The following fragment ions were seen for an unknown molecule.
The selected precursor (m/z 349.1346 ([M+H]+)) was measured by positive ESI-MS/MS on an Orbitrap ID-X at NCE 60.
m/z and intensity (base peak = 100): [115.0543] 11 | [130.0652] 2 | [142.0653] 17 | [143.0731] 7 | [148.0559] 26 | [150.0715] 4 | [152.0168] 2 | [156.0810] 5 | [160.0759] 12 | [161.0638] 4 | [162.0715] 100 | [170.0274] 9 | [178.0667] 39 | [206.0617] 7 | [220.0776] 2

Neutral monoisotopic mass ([M+H]+): 349.1346 - 1.0073 = 348.1273 Da
Formula: C21H17FN2O2, -0.2 ppm, RDBE 14 (one of 46 candidates at 5 ppm).
Candidate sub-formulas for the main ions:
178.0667 C10H9FNO+, loss of C11H9NO
162.0715 C10H9FN+, loss of C11H9NO2
160.0759 C10H10NO+, loss of C11H8FNO
148.0559 C9H7FN+, loss of C12H11NO2
142.0653 C10H8N+, loss of C11H10FNO2
Assign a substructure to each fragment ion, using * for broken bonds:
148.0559 *c1c(C)n(*)c2ccc(F)cc12
142.0653 *Cc1ccc2ccccc2n1
The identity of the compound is Cc1c(Cc2ccc3ccccc3n2)c2cc(F)ccc2n1CC(=O)O, formula C21H17FN2O2.
